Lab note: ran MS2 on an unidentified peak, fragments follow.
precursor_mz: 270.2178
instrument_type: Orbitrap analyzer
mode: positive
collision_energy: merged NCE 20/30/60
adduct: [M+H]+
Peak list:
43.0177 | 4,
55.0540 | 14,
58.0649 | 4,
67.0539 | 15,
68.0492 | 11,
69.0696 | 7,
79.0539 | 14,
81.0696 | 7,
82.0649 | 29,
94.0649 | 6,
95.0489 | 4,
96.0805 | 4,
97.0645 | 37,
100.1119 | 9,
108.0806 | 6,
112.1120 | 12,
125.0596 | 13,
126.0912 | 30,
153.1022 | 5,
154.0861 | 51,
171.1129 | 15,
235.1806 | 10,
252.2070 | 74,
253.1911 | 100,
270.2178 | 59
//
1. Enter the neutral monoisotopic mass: 269.2103
2. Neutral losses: H3N (ammonia) to 253.1911, H2O (water) to 252.2070
3. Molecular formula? C14H27N3O2
4. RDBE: 3
5. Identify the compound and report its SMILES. CCC(N)(CC)CNC(=O)C12CNCC1CCOC2
